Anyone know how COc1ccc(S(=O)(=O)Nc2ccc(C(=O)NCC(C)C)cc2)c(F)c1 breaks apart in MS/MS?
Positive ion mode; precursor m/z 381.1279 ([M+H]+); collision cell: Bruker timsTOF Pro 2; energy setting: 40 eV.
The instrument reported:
#mz	Relative intensity %
93.057	33
119.037	41
120.044	21
136.064	77
141.035	39
189.002	78
192.126	91
308.039	100
